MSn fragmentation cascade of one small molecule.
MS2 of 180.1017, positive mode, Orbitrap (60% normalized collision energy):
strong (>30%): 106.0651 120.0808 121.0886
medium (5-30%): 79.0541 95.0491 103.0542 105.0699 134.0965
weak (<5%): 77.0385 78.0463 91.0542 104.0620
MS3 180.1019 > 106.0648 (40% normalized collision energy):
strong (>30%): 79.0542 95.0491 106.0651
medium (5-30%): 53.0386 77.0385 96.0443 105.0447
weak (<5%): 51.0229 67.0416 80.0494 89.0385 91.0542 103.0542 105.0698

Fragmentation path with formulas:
C10H14NO2+ -(C3H6O2)-> C7H8N+
1. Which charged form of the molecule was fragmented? [M+H]+
2. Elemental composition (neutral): C10H13NO2
3. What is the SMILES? Cc1cccc(C)c1NCC(=O)O
